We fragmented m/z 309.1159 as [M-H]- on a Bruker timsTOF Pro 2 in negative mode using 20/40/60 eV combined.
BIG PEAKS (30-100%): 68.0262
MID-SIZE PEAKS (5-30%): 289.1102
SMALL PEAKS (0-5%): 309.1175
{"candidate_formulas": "C17H15FN4O (+0.6 ppm), C6H18ClF3N8O (-4.0 ppm), C12H15F5N4 (+4.8 ppm), C12H21F2N2O3P (-8.4 ppm); 38 CHNOPSFCl formulas within 10 ppm", "formula": "C17H15FN4O", "precursor_ion": "C17H14FN4O-", "fragments": "289.1102 C17H13N4O-; 68.0262 C2H2N3-", "neutral_losses": "FH (hydrogen fluoride) to 289.1102", "smiles": "O=C(Cc1ccccc1F)Nc1ccc(Cn2cncn2)cc1"}
